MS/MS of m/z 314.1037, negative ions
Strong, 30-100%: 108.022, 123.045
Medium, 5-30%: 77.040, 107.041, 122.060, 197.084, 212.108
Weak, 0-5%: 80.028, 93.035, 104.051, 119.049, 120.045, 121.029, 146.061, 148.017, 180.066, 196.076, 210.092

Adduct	[M-H]-
Formula	C17H17NO5
Smiles	COc1cccc(OCC(=O)NCc2cccc(C(=O)O)c2)c1
Instrument	Bruker timsTOF Pro 2
Collision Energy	40 eV
Ccs	173.4
